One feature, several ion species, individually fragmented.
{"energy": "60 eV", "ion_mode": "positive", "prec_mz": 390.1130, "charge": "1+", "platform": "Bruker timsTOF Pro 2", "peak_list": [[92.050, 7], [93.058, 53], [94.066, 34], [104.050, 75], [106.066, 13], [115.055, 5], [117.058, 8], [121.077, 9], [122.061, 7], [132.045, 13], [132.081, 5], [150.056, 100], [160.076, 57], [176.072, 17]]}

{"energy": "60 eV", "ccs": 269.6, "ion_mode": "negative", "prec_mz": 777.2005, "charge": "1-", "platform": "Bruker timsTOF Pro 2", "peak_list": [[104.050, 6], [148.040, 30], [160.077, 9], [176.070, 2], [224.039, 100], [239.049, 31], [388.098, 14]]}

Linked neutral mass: 389.1057 from 390.1130 as [M+H]+, 389.1039 from 777.2005 as [2M-H]-
formula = C18H19N3O5S
fragments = from the [M+H]+ precursor, 160.076 C10H10NO+, 150.056 C8H8NO2+, 104.050 C7H6N+, 94.066 C6H8N+, 93.058 C6H7N+
smiles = O=C(O)C(Cc1ccncc1)NS(=O)(=O)c1ccc(N2CCCC2=O)cc1
name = 2-[4-(2-oxopyrrolidin-1-yl)benzenesulfonamido]-3-(pyridin-4-yl)propanoic acid
